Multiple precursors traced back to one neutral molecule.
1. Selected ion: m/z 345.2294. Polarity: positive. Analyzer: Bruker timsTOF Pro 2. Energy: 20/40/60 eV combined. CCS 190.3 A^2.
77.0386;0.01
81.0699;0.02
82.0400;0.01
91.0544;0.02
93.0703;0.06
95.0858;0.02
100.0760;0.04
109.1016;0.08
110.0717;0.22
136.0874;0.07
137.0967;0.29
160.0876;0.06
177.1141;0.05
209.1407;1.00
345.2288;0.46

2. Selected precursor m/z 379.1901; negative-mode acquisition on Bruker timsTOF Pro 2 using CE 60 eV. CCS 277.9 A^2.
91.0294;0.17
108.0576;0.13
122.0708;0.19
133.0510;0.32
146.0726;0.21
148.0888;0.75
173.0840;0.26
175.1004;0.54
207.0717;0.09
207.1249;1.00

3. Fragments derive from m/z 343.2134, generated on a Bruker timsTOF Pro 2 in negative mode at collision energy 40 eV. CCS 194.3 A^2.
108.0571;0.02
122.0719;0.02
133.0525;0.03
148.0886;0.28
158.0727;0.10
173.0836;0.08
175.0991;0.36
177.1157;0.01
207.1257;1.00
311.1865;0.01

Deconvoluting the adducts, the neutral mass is 344.2221 from 345.2294 as [M+H]+; 344.2207 from 379.1901 as [M+Cl]-; 344.2207 from 343.2134 as [M-H]-.
{"formula": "C19H28N4O2", "fragments": "from the [M+H]+ precursor, 209.1407 C10H17N4O+, 137.0967 C9H13O+, 136.0874 C7H10N3+, 110.0717 C5H8N3+, 109.1016 C8H13+", "smiles": "COC1CC(c2nc(C3CC3)n[nH]2)N(C(=O)C=C2CCC(C)CC2)C1"}
